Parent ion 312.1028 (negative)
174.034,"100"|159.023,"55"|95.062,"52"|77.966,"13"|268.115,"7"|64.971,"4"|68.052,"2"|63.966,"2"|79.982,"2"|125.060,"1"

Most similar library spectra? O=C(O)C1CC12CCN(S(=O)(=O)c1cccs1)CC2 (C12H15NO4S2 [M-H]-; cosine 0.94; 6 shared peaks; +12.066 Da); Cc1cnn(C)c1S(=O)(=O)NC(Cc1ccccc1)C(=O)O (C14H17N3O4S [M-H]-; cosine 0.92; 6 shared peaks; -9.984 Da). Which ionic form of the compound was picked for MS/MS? [M-H]-. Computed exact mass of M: 313.1096. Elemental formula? C13H19N3O4S. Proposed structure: Cc1cnn(C)c1S(=O)(=O)N1CCC2(CC1)CC2C(=O)O. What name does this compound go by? 6-[(1,4-dimethyl-1H-pyrazol-5-yl)sulfonyl]-6-azaspiro[2.5]octane-1-carboxylic acid. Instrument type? Bruker timsTOF Pro 2. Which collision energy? 40 eV. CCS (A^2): 172.1.
